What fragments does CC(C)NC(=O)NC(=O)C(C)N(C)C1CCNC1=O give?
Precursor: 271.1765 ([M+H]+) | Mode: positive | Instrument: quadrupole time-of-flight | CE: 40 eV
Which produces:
strong (>30%): 141.102
medium (5-30%): 124.076 113.107 84.081
weak (<5%): 113.070 70.064
